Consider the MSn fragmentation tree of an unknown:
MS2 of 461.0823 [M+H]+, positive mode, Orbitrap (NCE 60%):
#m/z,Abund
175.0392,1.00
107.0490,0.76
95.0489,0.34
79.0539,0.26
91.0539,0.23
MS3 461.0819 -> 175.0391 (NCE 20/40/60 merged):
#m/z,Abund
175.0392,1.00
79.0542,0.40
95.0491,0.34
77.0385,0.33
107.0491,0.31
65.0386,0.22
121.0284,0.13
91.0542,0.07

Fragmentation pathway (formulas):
C21H15F6O5+ -(C11H8F6O2)-> C10H7O3+
- Neutral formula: C21H14F6O5
- Identify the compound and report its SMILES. CC(OC(=O)c1ccc(Cc2c(O)c3ccccc3oc2=O)cc1)(C(F)(F)F)C(F)(F)F
- Known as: Tecarfarin
